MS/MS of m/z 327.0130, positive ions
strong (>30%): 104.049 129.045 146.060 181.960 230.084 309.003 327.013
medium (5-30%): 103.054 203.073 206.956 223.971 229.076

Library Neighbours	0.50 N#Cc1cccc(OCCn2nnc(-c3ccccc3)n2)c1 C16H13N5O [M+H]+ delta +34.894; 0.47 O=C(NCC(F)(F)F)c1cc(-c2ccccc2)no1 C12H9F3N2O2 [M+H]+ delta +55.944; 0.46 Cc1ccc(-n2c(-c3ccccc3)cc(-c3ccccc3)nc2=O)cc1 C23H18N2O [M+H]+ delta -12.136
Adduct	[M+H]+
Formula	C16H11BrN2O
Fragments	309.003 C16H10BrN2+; 230.084 C16H10N2+; 229.076 C16H9N2+
Groups	benzene ring; pyrimidine; aryl bromide
Smiles	O=c1nc(-c2ccccc2)cc(-c2ccc(Br)cc2)[nH]1
Instrument	Orbitrap ID-X
Collision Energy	NCE 60%
